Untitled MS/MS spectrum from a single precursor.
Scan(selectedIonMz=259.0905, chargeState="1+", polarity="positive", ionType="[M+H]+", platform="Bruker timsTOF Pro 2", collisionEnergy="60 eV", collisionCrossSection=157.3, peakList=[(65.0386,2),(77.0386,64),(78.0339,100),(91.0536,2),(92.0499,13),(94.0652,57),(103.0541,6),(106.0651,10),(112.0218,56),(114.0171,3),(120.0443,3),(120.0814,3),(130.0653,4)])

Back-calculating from [M+H]+, 259.0905 - 1.0073 yields a neutral mass of 258.0832 Da.
How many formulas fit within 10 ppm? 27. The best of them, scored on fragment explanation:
C14H14N2OS +2.1 ppm, 98%
C11H15FN2O2S -2.3 ppm, 99%
C9H9F3N6 -3.3 ppm, 80%
C11H12F2N2O3 +6.3 ppm, 82%
C7H11FN8S +8.1 ppm, 97%
Coverage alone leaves C14H14N2OS and C11H15FN2O2S tied. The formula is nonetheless C14H14N2OS (+2.1 ppm, RDBE 9).
Breaking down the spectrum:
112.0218 C5H6NS+, loss of C9H9NO
94.0652 C6H8N+, loss of C8H7NOS
92.0499 C6H6N+, loss of C8H9NOS
78.0339 C5H4N+, loss of C9H11NOS
77.0386 C6H5+, loss of C8H10N2OS; phenyl
Annotation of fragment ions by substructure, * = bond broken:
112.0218 *Sc1ccccn1
94.0652 *Nc1ccccc1
92.0499 *Nc1ccccc1
78.0339 *c1ccccn1
Pretty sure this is O=C(CCSc1ccccn1)Nc1ccccc1 - formula checks out as C14H14N2OS.
